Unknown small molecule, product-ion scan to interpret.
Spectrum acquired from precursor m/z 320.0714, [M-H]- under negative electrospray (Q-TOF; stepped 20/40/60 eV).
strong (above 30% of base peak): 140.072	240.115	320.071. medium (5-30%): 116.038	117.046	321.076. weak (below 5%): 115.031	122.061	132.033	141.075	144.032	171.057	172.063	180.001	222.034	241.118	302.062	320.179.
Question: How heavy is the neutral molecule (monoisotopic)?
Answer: 321.0783
Question: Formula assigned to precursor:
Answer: C14H14N3O4S-
Question: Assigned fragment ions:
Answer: 302.062 C14H12N3O3S-, 140.072 C7H10NO2-, 117.046 C7H5N2-, 116.038 C7H4N2-
Question: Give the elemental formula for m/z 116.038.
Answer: C7H4N2-
Question: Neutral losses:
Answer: H2O (water) to 302.062
Question: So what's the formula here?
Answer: C14H15N3O4S
Question: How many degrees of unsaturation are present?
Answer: 9
Question: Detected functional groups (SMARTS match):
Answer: carboxylic acid, sulfonamide, pyridine, pyrrolidine
Question: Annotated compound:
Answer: 7-{1H-pyrrolo[2,3-b]pyridine-3-sulfonyl}-7-azabicyclo[2.2.1]heptane-2-carboxylic acid
Question: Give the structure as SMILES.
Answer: c12ncccc1c(S(=O)(=O)N1C3CCC1C(C(=O)O)C3)c[nH]2
